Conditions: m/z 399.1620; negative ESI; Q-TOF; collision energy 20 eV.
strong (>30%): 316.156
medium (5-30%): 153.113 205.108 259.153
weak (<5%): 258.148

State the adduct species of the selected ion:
[M-H]-
Formula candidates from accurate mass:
C19H24N6O2S (+2.8 ppm), C14H30FN4O4PS (-4.2 ppm), C16H30FO8P (+7.6 ppm); 118 CHNOPSFCl formulas within 10 ppm
Molecular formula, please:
C19H24N6O2S
Which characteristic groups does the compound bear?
sulfonamide; benzene ring; piperidine
Structure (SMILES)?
C1CC(C)CN(S(=O)(=O)c2ccc(CNc3ccc4nnc(C)n4n3)cc2)C1
